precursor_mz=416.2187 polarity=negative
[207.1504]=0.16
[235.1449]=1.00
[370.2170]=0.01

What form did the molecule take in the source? [M+HCOO]-
Which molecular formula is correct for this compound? C21H29N3O3
Determine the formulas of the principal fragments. 235.1449 C13H19N2O2-, 207.1504 C12H19N2O-
Assigned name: N-[1-(cyclopropylmethyl)piperidin-4-yl]-1-(2-methoxyphenyl)-5-oxopyrrolidine-3-carboxamide
Identify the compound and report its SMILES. COc1ccccc1N1CC(C(=O)NC2CCN(CC3CC3)CC2)CC1=O
Which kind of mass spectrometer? Bruker timsTOF Pro 2
Which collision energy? 20/40/60 eV combined
Collision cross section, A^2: 209.3
